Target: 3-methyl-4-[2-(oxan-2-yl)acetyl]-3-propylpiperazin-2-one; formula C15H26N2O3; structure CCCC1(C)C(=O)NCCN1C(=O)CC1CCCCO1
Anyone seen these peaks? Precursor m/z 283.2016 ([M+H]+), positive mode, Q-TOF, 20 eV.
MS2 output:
Major (30-100%) at m/z 283.2022 157.1340.
Moderate (5-30%) at m/z 255.2077 170.1179 169.1339 140.1076 139.1231 129.1391 97.0656 85.0656.
Minor (0-5%) at m/z 265.1919 127.0755 86.0973.
Collision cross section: 169.2
